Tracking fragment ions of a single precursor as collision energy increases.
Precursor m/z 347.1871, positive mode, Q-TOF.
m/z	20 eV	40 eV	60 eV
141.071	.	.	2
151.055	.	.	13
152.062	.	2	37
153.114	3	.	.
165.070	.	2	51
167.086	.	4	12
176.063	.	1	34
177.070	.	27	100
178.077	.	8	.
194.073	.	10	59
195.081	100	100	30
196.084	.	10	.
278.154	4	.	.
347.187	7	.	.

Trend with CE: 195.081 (C14H11O+) dominant early, 177.070 (C14H9+) dominant late.
Adduct	[M+H]+
Formula	C21H22N4O
Smiles	O=C(c1ccccc1Cc1ccccc1)N1CCC(n2ccnn2)CC1
Name	1-(2-benzylbenzoyl)-4-(1H-1,2,3-triazol-1-yl)piperidine
